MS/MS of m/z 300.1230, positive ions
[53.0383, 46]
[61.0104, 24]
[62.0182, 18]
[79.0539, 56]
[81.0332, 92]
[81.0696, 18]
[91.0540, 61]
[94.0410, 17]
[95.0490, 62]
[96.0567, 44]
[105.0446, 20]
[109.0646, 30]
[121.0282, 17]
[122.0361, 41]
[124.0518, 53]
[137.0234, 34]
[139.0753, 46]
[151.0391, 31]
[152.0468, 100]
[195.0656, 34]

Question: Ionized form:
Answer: [M+H]+
Question: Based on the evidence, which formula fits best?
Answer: C17H17NO4
Question: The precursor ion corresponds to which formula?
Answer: C17H18NO4+
Question: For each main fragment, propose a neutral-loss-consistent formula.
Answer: 109.0646 C7H9O+, 91.0540 C7H7+, 81.0696 C6H9+, 79.0539 C6H7+
Question: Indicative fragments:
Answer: 91.0540 = benzyl/tropylium
Question: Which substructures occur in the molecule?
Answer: carboxylic acid, carbamate, benzene ring
Question: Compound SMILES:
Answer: O=C(O)CC(NC(=O)OCc1ccccc1)c1ccccc1
Question: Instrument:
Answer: Orbitrap ID-X
Question: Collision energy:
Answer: 60% (normalized)
